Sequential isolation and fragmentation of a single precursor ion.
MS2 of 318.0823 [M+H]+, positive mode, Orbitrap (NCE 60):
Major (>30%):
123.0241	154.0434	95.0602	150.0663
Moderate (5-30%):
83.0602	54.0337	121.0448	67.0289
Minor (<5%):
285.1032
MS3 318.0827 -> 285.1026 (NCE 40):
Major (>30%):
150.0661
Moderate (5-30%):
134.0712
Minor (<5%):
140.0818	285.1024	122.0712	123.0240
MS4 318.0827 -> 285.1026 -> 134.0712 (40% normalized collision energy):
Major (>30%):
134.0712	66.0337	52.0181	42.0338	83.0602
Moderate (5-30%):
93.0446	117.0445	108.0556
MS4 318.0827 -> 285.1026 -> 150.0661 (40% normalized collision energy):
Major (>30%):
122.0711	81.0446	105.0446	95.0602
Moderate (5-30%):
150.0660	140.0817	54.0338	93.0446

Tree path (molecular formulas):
C14H13FN5OS+ -(HS)-> C14H12FN5O+
Molecular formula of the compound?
C14H12FN5OS
Canonical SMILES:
Nc1cc(C)nc(SCc2nnc(-c3ccc(F)cc3)o2)n1
